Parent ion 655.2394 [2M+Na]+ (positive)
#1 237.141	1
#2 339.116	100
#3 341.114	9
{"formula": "C14H21FN2O3S", "instrument": "Bruker timsTOF Pro 2", "collision_energy": "stepped 20/40/60 eV", "ccs": "239.0"}
